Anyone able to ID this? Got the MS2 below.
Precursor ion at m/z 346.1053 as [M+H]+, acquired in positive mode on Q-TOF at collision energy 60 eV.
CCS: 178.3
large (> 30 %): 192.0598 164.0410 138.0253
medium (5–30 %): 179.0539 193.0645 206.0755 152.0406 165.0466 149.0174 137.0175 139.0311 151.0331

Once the [M+H]+ adduct is accounted for, M = 346.1053 - 1.0073 = 345.0980 Da.
Of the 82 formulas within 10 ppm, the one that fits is C17H19N3OS2 (+3.1 ppm, RDBE 10).
Interpreting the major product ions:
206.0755 C10H12N3S+, loss of C7H8OS
192.0598 C9H10N3S+, loss of C8H10OS
164.0410 C8H8N2S+, loss of C9H12NOS
151.0331 C7H7N2S+, loss of C10H13NOS
149.0174 C7H5N2S+, loss of C10H15NOS
Product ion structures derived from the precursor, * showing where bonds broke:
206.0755 *CCNc1nc(C)nc2scc(C)c12
192.0598 *CNc1nc(C)nc2scc(C)c12
164.0410 *c1nc(C)nc2scc(C)c12
These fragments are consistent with 2,5-dimethyl-N-(2-phenylmethanesulfinylethyl)thieno[2,3-d]pyrimidin-4-amine, C17H19N3OS2 (Cc1nc(NCCS(=O)Cc2ccccc2)c2c(C)csc2n1).
